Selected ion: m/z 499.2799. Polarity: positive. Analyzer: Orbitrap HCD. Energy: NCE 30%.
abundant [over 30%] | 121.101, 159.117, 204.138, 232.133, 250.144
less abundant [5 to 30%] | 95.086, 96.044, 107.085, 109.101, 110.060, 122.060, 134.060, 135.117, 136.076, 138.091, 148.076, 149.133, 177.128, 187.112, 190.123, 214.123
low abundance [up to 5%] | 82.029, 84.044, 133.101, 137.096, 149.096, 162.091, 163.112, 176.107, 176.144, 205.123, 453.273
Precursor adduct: [M+H]+
Which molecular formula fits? C28H38N2O6
Which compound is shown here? FW-04-806
Structure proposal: CC1=CC(C)CC(C)C(Cc2cnco2)OC(=O)C(C)=CC(C)CC(C)C(Cc2cnco2)OC1=O
Most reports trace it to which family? Streptomycetaceae
